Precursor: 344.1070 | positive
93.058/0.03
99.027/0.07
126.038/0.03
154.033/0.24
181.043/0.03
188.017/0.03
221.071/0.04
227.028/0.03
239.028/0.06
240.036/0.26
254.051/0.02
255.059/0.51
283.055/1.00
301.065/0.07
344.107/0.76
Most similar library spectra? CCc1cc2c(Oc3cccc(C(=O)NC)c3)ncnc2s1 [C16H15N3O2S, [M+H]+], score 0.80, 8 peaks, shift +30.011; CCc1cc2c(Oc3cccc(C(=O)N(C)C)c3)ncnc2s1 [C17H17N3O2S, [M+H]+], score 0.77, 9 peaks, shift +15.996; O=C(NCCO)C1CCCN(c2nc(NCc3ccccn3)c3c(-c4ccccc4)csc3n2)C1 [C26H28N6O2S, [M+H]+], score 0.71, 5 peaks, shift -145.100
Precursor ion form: [M+H]+
Monoisotopic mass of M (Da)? 343.0991
Which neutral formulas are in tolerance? C10H17N9OS2 (-0.1 ppm), C12H20F3N3OS2 (-0.8 ppm), C17H17N3O3S (+1.9 ppm), C15H19F2N3S2 (+2.6 ppm), C14H15F2N3O5 (+5.1 ppm); 77 CHNOPSFCl formulas within 10 ppm
Determine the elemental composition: C17H17N3O3S
Compound: 3-({6-ethylthieno[2,3-d]pyrimidin-4-yl}oxy)-N-(2-hydroxyethyl)benzamide
Q: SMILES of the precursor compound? CCc1cc2c(Oc3cccc(C(=O)NCCO)c3)ncnc2s1
Instrument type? Bruker timsTOF Pro 2
CE: stepped 20/40/60 eV
Collision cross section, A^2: 192.9
